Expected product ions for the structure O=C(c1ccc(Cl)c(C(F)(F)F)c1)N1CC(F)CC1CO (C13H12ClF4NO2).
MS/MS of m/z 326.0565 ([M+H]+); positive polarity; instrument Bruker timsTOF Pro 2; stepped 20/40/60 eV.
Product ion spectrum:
STRONG (over 30%): [178.9875 206.9830 326.0572]
MEDIUM (5 to 30%): [102.0719 144.0185 308.0468]
WEAK (up to 5%): [82.0660]
